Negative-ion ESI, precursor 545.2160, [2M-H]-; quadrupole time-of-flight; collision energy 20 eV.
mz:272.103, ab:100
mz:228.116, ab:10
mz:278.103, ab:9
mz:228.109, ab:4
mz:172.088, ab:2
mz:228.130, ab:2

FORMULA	C14H15N3O3
SMILES	CCC(=O)Nc1cccc(-n2ncc(C(=O)O)c2C)c1
